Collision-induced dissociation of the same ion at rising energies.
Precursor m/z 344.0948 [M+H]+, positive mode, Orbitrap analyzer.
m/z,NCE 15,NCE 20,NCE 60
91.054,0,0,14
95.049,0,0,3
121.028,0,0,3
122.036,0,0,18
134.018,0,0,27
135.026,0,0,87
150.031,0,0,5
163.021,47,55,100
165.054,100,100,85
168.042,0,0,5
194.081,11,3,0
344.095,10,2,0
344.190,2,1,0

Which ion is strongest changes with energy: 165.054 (C9H9O3+) at the low end, 163.021 (C9H7OS+) at the high end.
FRAGMENTS	194.081 C10H12NO3+, 165.054 C9H9O3+, 163.021 C9H7OS+, 135.026 C8H7S+, 134.018 C8H6S+, 122.036 C7H6O2+, 91.054 C7H7+
FORMULA	C18H17NO4S
SMILES	COc1cccc(C(=O)NCc2cc(-c3ccoc3)cs2)c1OC
